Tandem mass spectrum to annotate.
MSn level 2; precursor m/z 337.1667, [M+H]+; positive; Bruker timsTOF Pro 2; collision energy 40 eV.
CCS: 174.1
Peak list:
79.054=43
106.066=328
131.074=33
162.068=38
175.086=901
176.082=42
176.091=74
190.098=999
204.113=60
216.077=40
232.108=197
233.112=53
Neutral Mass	336.1586
Precursor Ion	C19H21N4O2+
Fragments	232.108 C12H14N3O2+, 204.113 C11H14N3O+, 190.098 C10H12N3O+, 106.066 C7H8N+, 79.054 C6H7+
Formula	C19H20N4O2
Groups	aniline nitrogen; benzene ring; pyridine
Smiles	Cc1cc(=O)c(-c2noc(CCNc3ccccc3)n2)c2n1CCC2
Name	5-methyl-8-{5-[2-(phenylamino)ethyl]-1,2,4-oxadiazol-3-yl}-1,2,3,7-tetrahydroindolizin-7-one
